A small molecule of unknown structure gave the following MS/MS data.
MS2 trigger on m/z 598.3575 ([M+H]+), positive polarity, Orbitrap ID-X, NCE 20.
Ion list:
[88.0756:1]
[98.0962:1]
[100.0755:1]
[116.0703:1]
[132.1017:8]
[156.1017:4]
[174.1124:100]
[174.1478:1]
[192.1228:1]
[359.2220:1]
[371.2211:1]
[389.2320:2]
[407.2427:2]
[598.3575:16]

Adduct [M+H]+ -> M = 598.3575 - 1.0073 = 597.3502 Da
How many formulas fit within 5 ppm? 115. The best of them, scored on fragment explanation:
C30H46F3N5O4 +0.1 ppm, 99%
C32H52FNO6S +0.5 ppm, 99%
C25H52FN7O4S2 -0.7 ppm, 99%
C28H51N7O3S2 +1.2 ppm, 99%
C31H51NO10 -1.8 ppm, 99%
Tied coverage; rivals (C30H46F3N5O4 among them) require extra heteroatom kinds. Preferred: C31H51NO10, -1.8 ppm, RDBE 7.
Fragment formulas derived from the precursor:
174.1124 C8H16NO3+, loss of C23H36O7
156.1017 C8H14NO2+, loss of C23H38O8
132.1017 C6H14NO2+, loss of C25H38O8
Q: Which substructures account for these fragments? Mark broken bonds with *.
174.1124 *C1OC(C)C(O)C(N(C)C)C1O
132.1017 *OC(C)C(O)C(*)N(C)C
Our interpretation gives Mycaminosyltylonolide (C31H51NO10): CCC1OC(=O)CC(O)C(C)C(OC2OC(C)C(O)C(N(C)C)C2O)C(CC=O)CC(C)C(=O)C=CC(C)=CC1CO
